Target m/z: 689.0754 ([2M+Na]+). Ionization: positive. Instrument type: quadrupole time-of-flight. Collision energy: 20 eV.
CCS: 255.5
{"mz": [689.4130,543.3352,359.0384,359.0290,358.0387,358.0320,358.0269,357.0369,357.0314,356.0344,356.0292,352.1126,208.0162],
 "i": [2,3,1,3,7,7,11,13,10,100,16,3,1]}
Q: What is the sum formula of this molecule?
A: C13H16ClNO5S
Q: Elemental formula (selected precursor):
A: C26H32Cl2N2NaO10S2+
Q: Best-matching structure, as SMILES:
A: O=C(O)c1cc(S(=O)(=O)N2CCC(O)C2C)cc(Cl)c1C
